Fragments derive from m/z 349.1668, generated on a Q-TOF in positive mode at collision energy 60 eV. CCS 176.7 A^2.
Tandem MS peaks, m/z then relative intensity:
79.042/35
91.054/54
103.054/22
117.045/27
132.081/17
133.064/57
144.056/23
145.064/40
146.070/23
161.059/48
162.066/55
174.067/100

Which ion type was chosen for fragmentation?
[M+H]+
What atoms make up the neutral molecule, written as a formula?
C20H20N4O2
Proposed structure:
O=C(COc1cccc(-n2cncn2)c1)NC1(c2ccccc2)CCC1
